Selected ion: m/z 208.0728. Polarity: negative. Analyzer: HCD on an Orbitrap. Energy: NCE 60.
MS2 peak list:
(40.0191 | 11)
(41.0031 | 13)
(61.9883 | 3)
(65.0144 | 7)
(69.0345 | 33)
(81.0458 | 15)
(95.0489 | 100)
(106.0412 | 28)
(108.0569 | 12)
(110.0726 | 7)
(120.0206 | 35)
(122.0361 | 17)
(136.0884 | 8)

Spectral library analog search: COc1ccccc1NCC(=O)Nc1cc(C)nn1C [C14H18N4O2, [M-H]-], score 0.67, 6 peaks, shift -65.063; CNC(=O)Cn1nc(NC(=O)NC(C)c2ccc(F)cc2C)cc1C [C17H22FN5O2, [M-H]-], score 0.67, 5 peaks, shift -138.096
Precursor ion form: [M-H]-
Composition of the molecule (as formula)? C9H11N3O3
Give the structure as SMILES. Cc1cc2n(n1)CCC(=O)N2CC(=O)O
